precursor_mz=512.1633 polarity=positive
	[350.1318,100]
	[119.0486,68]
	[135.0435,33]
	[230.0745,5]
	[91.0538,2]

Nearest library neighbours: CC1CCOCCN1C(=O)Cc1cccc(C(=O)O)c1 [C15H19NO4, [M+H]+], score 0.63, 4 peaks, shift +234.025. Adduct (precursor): [M+H]+. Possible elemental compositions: C13H22F5N9O7 (-0.4 ppm), C21H21N9O7 (-0.7 ppm), C29H25N3O4S (-1.1 ppm), C23H36Cl2FNO2S2 (+2.3 ppm), C28H23FN5O2P (-2.6 ppm); 209 CHNOPSFCl formulas within 5 ppm. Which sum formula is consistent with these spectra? C29H25N3O4S. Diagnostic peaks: 135.0435 = methylenedioxybenzyl or methoxybenzoyl. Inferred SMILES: Cc1ccccc1C(=O)N1CCc2cc(-c3nc(NC(=O)Cc4ccc5c(c4)OCO5)sc3C)ccc21. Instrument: Orbitrap ID-X. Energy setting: NCE 45.
